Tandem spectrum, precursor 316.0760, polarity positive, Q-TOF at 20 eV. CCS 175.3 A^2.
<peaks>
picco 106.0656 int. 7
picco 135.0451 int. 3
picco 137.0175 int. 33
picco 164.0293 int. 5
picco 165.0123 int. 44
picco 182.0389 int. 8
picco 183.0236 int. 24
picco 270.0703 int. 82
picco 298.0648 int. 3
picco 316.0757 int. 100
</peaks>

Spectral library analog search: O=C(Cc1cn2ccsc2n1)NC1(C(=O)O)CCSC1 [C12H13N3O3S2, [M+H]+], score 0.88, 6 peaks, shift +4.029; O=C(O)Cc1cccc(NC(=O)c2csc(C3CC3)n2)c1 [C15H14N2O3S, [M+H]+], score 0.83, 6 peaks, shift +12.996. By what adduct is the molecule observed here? [M+H]+. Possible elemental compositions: C15H13N3O3S (+3.1 ppm), C13H10FN7S (-4.8 ppm), C13H15FNO5P (+4.9 ppm), C7H18ClN7OS2 (-4.9 ppm), C14H16Cl2FN3 (-5.7 ppm); 62 CHNOPSFCl formulas within 10 ppm. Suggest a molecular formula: C15H13N3O3S. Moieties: carboxylic acid, amide, benzene ring, imidazole, thiazole. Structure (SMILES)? O=C(Cc1cn2ccsc2n1)NC(C(=O)O)c1ccccc1.
